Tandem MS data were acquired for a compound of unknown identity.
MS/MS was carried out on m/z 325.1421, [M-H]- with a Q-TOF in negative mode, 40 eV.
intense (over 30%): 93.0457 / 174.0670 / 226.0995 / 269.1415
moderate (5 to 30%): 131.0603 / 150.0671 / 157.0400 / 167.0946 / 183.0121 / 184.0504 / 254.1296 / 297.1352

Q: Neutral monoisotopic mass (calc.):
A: 326.1491
Q: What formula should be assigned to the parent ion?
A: C16H17N6O2-
Q: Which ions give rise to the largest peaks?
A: 226.0995 C13H12N3O-; 174.0670 C9H8N3O-; 167.0946 C7H11N4O-; 157.0400 C9H5N2O-; 150.0671 C7H8N3O-
Q: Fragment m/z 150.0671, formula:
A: C7H8N3O-
Q: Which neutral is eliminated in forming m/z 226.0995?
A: C3H5N3O
Q: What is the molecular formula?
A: C16H18N6O2
Q: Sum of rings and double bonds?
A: 11
Q: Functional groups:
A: tertiary amine, pyridine, piperidine, pyrimidine
Q: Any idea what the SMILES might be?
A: O=c1nc(C2CCCCN2Cc2cc(=O)n3ccccc3n2)[nH][nH]1
